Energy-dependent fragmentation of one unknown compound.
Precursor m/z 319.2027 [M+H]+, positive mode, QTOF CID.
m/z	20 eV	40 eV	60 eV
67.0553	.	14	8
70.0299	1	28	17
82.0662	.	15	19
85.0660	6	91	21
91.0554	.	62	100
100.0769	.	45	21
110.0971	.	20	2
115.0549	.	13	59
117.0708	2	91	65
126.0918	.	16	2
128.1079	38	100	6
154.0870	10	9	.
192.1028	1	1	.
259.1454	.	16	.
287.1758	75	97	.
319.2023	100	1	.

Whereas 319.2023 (C18H27N2O3+) is the most intense fragment under gentle conditions, 91.0554 (C7H7+) prevails under harsh ones.
Q: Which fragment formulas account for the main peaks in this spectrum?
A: 287.1758 C17H23N2O2+; 259.1454 C15H19N2O2+; 154.0870 C8H12NO2+; 128.1079 C7H14NO+; 126.0918 C7H12NO+; 117.0708 C9H9+; 115.0549 C9H7+; 110.0971 C7H12N+
Q: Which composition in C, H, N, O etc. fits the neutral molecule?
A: C18H26N2O3
Q: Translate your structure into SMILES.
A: COCC(Cc1ccccc1)NC(=O)N1CCOC2(CCC2)C1
